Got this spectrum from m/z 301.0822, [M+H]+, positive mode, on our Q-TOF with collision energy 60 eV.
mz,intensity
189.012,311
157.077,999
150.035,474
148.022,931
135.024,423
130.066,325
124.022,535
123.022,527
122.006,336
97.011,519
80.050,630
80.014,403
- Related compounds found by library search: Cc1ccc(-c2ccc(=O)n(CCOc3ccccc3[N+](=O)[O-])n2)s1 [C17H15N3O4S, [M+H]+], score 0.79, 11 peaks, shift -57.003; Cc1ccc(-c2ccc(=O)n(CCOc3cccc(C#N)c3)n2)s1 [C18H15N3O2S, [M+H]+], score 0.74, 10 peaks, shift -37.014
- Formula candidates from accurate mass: C13H14F2N2O2S (+1.7 ppm), C9H18Cl2N4O3 (-2.2 ppm), C18H17ClS (+3.2 ppm), C10H13ClN6O3 (+3.9 ppm); 53 CHNOPSFCl formulas within 10 ppm
- MolecularFormula: C13H14F2N2O2S
- PRECURSOR_FORMULA: C13H15F2N2O2S+
- Top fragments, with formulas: 189.012 C9H5N2OS+
- What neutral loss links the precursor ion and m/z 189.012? C4H10F2O
- Give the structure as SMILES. Cc1ccc(-c2ccc(=O)n(CCOCC(F)F)n2)s1
